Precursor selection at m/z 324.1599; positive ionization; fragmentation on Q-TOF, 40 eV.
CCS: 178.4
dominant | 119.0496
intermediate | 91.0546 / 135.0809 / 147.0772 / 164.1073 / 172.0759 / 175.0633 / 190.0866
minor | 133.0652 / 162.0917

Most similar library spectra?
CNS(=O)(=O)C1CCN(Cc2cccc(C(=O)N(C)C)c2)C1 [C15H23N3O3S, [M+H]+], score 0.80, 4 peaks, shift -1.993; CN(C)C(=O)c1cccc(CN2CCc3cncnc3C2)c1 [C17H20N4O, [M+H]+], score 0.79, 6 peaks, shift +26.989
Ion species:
[M+H]+
What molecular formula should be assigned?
C20H21NO3
Functional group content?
amide, methoxy, benzene ring
Record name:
2-(1,3-dihydro-2-benzofuran-1-yl)-1-(6-methoxy-1,2,3,4-tetrahydroisoquinolin-2-yl)ethan-1-one
Translate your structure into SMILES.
COc1ccc2c(c1)CCN(C(=O)CC1OCc3ccccc31)C2
